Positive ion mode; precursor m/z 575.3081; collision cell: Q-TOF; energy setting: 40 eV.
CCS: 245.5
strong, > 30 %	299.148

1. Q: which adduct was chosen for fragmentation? [2M+Na]+
2. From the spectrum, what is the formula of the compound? C14H20N4O2
3. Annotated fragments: 299.148 C14H20N4NaO2+
